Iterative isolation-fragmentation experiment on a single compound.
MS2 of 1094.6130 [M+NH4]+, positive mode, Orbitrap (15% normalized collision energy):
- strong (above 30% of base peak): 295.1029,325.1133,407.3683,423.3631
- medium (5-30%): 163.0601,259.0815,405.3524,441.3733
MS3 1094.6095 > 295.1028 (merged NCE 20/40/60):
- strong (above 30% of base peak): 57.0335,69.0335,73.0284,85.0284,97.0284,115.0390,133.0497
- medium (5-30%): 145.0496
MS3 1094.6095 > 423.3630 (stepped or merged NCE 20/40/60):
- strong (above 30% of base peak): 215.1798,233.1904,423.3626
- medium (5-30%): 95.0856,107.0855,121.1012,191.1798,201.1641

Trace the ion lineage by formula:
C53H92NO22+ -(C42H73NO13)-> C11H19O9+
Formula: C53H88O22
Np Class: Terpenoids > Triterpenoids
Smiles: CC1(C)CCC2(COC3OC(CO)C(O)C(O)C3O)C(O)CC3(C)C(=CCC4C5(C)CCC(OC6OC(COC7OC(COC8OCC(O)C(O)C8O)C(O)C(O)C7O)C(O)C(O)C6O)C(C)(C)C5CCC43C)C2C1
Reported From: Gymnema sylvestre
